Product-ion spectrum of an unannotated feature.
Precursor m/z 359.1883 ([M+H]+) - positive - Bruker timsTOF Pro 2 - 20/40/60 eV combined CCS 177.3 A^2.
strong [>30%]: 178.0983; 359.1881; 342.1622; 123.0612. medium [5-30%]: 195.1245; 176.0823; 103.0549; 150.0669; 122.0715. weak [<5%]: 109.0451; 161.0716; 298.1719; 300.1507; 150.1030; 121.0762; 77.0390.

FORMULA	C19H23FN4O2
GROUPS	amide, benzene ring, piperidine, imidazole, aryl fluoride
SMILES	CC(CC(=O)N1CCC(c2nc(C(N)=O)c[nH]2)CC1)c1ccccc1F
NAME	2-{1-[3-(2-fluorophenyl)butanoyl]piperidin-4-yl}-1H-imidazole-4-carboxamide
